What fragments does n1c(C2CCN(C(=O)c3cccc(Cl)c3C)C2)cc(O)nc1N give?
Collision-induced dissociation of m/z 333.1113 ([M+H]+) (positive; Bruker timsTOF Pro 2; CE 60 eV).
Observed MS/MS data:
- Major: 125.016 [C7H6Cl+]
- Moderate: 153.011 [C8H6ClO+], 99.000, 89.039 [C7H5+]
- Minor: 90.046 [C7H6+]
